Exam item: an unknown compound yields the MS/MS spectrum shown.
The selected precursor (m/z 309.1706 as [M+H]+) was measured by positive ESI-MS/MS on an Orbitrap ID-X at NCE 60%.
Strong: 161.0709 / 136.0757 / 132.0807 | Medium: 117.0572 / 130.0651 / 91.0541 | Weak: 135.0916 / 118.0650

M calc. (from [M+H]+): 309.1706 - 1.0073 = 308.1633 Da
Mass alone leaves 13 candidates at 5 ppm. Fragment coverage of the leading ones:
C8H18F2N10O 0.0 ppm, 99%
C18H20N4O -1.3 ppm, 100%
C11H17FN10 +3.7 ppm, 34%
C15H21FN4O2 -5.0 ppm, 100%
Candidate C18H20N4O preferred (-1.3 ppm, RDBE 11); candidates such as C15H21FN4O2 achieve the same coverage only with more heteroatom kinds.
Fragments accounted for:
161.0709 C9H9N2O+, loss of C9H12N2
132.0807 C9H10N+, loss of C9H11N3O
130.0651 C9H8N+, loss of C9H13N3O
117.0572 C8H7N+, loss of C10H14N3O
These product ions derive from O=C(Nc1ccc2c(n1)CCC2)NC(c1ccccn1)C1CC1, molecular formula C18H20N4O.
